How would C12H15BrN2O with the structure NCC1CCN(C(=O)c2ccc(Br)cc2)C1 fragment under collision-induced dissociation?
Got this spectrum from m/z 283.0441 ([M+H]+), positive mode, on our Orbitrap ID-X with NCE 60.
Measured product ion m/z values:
M/Z: 76.031 94.041 154.949 168.965 172.960 182.944
rel. int.: 0.03 0.19 0.07 0.02 0.47 1.00
